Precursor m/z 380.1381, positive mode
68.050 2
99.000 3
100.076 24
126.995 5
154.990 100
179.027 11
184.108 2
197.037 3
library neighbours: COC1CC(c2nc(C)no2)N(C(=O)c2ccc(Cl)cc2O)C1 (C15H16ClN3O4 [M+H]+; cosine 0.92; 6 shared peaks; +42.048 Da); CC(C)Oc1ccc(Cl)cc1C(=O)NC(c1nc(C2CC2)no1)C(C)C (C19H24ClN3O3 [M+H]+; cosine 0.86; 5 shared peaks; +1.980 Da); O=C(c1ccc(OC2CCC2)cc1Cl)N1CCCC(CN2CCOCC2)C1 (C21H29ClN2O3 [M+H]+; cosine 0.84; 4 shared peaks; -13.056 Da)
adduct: [M+H]+
formula: C18H22ClN3O4
smiles: COC1CC(c2nc(C)no2)N(C(=O)c2cc(Cl)ccc2OC(C)C)C1
instrument: Bruker timsTOF Pro 2
collision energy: 40 eV
ccs: 187.5
